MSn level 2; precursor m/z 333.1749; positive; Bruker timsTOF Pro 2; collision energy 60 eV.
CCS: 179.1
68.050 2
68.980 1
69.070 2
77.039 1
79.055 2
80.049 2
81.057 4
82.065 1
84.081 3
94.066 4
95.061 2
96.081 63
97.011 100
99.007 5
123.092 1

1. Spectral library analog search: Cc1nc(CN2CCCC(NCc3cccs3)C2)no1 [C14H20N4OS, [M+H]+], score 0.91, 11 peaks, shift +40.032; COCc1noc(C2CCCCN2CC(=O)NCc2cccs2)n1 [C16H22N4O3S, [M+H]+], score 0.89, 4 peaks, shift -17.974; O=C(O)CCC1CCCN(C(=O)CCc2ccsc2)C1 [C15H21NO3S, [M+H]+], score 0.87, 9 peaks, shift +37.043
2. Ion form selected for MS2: [M+H]+
3. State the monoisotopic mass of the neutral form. 332.1671
4. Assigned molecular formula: C17H24N4OS
5. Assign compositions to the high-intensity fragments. 97.011 C5H5S+, 96.081 C6H10N+, 94.066 C6H8N+, 81.057 C5H7N+
6. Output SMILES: Cc1cnn(CC2CCCN2CC(=O)N(C)Cc2cccs2)c1
